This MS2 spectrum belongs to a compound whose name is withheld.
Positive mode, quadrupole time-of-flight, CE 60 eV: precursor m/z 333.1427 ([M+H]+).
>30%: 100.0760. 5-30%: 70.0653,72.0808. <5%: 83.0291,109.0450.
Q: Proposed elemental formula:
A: C15H19F3N2O3
Q: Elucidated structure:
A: CN(Cc1ccccc1OC(F)(F)F)C(=O)CN1CCOCC1
